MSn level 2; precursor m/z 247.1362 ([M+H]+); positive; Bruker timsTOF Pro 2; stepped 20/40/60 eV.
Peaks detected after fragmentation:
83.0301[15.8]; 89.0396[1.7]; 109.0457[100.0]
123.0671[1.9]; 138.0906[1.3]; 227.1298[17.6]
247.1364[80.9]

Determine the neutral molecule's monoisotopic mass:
246.1281
Which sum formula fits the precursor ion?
C13H16FN4+
Which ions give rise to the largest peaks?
227.1298 C13H15N4+, 109.0457 C7H6F+
m/z 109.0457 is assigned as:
C7H6F+
What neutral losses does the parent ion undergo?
FH (hydrogen fluoride) to 227.1298
Diagnostic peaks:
109.0457 = fluorobenzyl
Anyone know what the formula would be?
C13H15FN4
Calc. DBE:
8
What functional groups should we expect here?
aniline nitrogen; benzene ring; aryl fluoride
Inferred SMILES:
Cn1c(NCc2ccc(F)cc2)nnc1C1CC1
